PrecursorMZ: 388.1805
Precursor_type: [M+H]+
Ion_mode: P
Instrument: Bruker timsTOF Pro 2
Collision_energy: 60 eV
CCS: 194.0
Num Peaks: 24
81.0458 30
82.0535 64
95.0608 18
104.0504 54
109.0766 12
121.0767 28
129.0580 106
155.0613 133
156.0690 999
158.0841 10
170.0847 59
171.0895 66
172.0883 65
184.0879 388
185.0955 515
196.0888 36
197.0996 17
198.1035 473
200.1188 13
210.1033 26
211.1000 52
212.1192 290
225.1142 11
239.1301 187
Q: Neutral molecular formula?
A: C19H25N5O2S
Q: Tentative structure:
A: O=S(=O)(N1CCCCC1)N1CCN(c2ccnc(-c3ccccc3)n2)CC1
